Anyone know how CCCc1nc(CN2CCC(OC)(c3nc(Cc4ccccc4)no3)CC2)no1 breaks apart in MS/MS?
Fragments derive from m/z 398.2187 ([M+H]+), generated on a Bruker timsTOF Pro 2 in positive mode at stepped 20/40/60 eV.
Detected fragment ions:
286.156; 1.00 C16H20N3O2+
398.220; 0.46 C21H28N5O3+
91.055; 0.38 C7H7+
366.193; 0.13 C20H24N5O2+
213.103; 0.08 C13H13N2O+
254.130; 0.08 C15H16N3O+
126.092; 0.05 C7H12NO+
256.145; 0.05 C15H18N3O+
